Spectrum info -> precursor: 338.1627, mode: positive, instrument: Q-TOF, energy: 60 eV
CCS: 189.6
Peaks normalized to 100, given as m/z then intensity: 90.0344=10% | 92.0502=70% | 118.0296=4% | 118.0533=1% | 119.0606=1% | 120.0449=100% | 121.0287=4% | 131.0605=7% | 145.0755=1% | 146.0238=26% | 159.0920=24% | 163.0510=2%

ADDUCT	[M+H]+
FORMULA	C18H19N5O2
SMILES	NC(=O)Nc1ccc(C(=O)NCCCc2nc3ccccc3[nH]2)cc1
